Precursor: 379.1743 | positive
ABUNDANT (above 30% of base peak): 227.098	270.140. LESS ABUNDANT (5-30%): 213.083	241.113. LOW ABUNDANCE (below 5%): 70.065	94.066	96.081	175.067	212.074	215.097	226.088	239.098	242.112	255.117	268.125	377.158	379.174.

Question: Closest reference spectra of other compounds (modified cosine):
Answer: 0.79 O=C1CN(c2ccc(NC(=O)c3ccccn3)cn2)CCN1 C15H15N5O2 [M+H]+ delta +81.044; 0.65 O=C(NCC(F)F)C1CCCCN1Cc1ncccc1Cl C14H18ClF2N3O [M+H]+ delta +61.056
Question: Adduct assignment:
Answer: [M+H]+
Question: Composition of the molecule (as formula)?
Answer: C19H21F3N4O
Question: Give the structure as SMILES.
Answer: O=C(CN1CCC(c2nccc(-c3ccc(F)cc3)n2)CC1)NCC(F)F
Question: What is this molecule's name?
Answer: N-(2,2-difluoroethyl)-2-{4-[4-(4-fluorophenyl)pyrimidin-2-yl]piperidin-1-yl}acetamide
Question: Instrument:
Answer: Bruker timsTOF Pro 2
Question: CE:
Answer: 40 eV
Question: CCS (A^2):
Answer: 192.0
